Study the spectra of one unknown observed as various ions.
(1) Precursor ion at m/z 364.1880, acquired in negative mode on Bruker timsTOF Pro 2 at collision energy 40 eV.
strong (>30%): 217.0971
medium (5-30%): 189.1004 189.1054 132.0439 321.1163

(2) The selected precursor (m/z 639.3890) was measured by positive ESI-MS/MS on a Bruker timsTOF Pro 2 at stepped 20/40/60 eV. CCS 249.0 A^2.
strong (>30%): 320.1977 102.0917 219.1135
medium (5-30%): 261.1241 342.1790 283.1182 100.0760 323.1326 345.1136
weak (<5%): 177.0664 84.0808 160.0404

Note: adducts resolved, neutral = 319.1898 from 364.1880 as [M+HCOO]-, 319.1909 from 639.3890 as [2M+H]+.
FORMULA	C17H25N3O3
FRAGMENTS	from the [M+HCOO]- precursor, 217.0971 C12H13N2O2-, 132.0439 C8H6NO-
SMILES	CC(C)NC(=O)c1cccc(CNC(=O)N2CCOC(C)C2)c1
